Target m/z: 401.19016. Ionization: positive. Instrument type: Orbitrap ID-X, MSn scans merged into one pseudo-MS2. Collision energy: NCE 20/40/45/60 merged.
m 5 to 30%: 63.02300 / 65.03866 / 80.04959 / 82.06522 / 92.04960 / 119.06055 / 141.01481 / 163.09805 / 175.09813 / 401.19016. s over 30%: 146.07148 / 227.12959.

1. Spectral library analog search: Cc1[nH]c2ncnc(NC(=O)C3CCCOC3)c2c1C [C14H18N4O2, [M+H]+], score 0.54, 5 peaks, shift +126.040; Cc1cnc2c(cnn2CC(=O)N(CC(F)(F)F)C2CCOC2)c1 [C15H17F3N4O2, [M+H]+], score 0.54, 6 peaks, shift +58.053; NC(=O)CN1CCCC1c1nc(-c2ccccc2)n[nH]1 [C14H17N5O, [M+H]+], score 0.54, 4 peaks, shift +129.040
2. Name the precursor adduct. [M+H]+
3. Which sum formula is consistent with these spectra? C20H22F2N6O
4. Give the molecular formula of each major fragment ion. 227.12959 C13H15N4+, 175.09813 C9H11N4+, 146.07148 C8H8N3+
5. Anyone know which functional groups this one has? amide; primary amine; benzene ring; pyrrolidine; pyrimidine; aryl fluoride
6. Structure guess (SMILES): CCc1c[nH]c2ncnc(N3CCC(N)(CNC(=O)c4ccc(F)cc4F)C3)c12
